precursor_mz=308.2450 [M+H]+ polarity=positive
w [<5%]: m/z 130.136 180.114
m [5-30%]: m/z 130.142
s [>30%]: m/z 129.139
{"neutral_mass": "307.2372", "candidate_formulas": "C16H29N5O (+1.7 ppm), C15H34ClN3O (-4.3 ppm), C13H33N5OS (-9.3 ppm); 6 CHNOPSFCl formulas within 10 ppm", "formula": "C16H29N5O", "fragments": "129.139 C7H17N2+", "smiles": "C1CN(CCC)CCN1C(=O)Nc1c(C)nn(C(C)C)c1C", "instrument": "Bruker timsTOF Pro 2", "collision_energy": "20 eV", "ccs": "180.9"}
